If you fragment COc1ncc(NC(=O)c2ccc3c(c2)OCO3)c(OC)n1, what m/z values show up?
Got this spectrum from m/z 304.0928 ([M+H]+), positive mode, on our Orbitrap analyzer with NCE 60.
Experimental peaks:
65.038 5
72.044 9
121.028 13
139.039 2
149.023 100
160.039 6
167.033 2
182.056 3
